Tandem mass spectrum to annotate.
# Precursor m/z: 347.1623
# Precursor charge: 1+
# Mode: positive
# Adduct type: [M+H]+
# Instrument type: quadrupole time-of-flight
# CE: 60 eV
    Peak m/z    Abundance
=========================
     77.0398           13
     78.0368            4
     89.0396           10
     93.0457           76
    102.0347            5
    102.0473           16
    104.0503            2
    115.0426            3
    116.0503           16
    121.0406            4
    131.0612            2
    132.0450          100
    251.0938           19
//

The [M+H]+ assignment implies a neutral mass of 347.1623 - 1.0073 = 346.1550 Da.
Mass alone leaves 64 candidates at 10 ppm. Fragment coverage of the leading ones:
C16H19FN6O2 -0.9 ppm, 92%
C19H18N6O +2.4 ppm, 94%
C17H23N4O2P -2.4 ppm, 92%
C11H22N8O3S +4.2 ppm, 94%
C13H20F2N6O3 -4.3 ppm, 92%
Rather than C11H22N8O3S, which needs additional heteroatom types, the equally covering C19H18N6O is selected (+2.4 ppm, RDBE 14).
Product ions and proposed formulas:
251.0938 C14H11N4O+, loss of C5H8N2
93.0457 C5H5N2+, loss of C14H14N4O
89.0396 C7H5+, loss of C12H14N6O
77.0398 C6H5+, loss of C13H14N6O; phenyl
The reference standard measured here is 2-(3-{3-[(3,5-dimethyl-1H-pyrazol-1-yl)methyl]phenyl}-1,2,4-oxadiazol-5-yl)-5-methylpyrazine, C19H18N6O, Cc1cnc(-c2nc(-c3cccc(Cn4nc(C)cc4C)c3)no2)cn1.
